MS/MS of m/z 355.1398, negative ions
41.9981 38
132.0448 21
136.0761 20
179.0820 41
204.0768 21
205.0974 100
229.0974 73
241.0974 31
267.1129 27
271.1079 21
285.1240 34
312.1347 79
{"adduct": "[M-H]-", "formula": "C18H20N4O4", "fragments": "312.1347 C17H18N3O3-, 229.0974 C13H13N2O2-, 205.0974 C11H13N2O2-", "smiles": "CC(C)c1cc(C(=O)N2CC3CC2C3c2ocnc2C(N)=O)cc(=O)[nH]1", "instrument": "Orbitrap ID-X", "collision_energy": "30% (normalized)"}
